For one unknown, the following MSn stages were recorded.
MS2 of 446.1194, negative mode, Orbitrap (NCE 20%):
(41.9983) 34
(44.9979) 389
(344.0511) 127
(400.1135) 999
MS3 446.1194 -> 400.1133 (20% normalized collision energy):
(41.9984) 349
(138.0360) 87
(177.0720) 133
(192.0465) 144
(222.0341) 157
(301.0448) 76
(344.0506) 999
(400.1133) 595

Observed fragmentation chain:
C21H21FN3O5S- -(CH2O2)-> C20H19FN3O3S-
What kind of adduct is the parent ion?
[M+HCOO]-
Elemental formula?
C20H20FN3O3S
Resolved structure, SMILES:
CC1(C)CC(NC(=O)CCc2nc(-c3cccs3)no2)c2ccc(F)cc2O1
